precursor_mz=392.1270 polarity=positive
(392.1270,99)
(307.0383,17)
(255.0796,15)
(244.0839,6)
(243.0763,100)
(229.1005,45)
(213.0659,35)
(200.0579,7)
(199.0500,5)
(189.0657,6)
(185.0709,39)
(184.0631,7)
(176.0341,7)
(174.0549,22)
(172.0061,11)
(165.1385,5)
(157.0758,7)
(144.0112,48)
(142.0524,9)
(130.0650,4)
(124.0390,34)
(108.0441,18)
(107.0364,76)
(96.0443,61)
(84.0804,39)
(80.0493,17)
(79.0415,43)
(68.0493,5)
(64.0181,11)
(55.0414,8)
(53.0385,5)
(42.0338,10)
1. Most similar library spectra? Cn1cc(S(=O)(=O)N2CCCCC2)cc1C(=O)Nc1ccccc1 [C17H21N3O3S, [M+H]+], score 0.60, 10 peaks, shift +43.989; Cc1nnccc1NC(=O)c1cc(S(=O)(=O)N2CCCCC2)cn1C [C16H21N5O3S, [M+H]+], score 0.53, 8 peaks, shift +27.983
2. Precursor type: [M+H]+
3. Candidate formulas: C18H21N3O5S (-1.2 ppm), C14H17F4N7S (-1.3 ppm), C18H18FN3O6 (+4.5 ppm); 69 CHNOPSFCl formulas within 5 ppm
4. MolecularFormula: C18H21N3O5S
5. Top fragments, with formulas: 243.0763 C13H11N2O3+; 229.1005 C10H17N2O2S+; 185.0709 C11H9N2O+; 144.0112 C5H6NO2S+; 107.0364 C6H5NO+; 96.0443 C5H6NO+; 84.0804 C5H10N+; 79.0415 C5H5N+
6. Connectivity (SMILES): Cn1cc(S(=O)(=O)N2CCCCC2)cc1C(=O)Nc1ccc2c(c1)OCO2
7. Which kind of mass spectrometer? Orbitrap ID-X, MSn scans merged into one pseudo-MS2
8. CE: merged NCE 20/30/40/60
